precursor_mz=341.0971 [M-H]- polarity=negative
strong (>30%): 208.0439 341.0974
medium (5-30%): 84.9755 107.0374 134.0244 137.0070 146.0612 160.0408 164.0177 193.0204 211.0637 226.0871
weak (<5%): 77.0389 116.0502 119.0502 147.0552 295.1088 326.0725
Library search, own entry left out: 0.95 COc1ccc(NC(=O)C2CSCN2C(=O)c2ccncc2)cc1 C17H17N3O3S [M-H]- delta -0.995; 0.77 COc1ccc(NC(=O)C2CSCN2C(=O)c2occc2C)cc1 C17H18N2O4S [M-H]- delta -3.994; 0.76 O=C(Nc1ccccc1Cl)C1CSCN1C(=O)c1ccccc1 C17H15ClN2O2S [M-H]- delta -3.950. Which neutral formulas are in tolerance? C18H18N2O3S (+1.6 ppm), C7H18ClF3N6O4 (+4.0 ppm), C12H19N6O2PS (+4.7 ppm), C11H18F3N4O3P (-7.3 ppm), C15H19F5OS (-9.6 ppm); 87 CHNOPSFCl formulas within 10 ppm. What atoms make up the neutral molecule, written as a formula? C18H18N2O3S. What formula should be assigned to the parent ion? C18H17N2O3S-. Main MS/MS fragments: 208.0439 C10H10NO2S-, 107.0374 C6H5NO-, 84.9755 C3HOS-. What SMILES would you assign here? C(=O)(Nc1ccc(OC)cc1)C1CSCN1C(=O)c1ccccc1. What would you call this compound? (4R)-3-benzoyl-N-(4-methoxyphenyl)-1,3-thiazolidine-4-carboxamide. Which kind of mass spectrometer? Bruker timsTOF Pro 2. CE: stepped 20/40/60 eV. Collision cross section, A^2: 184.0.
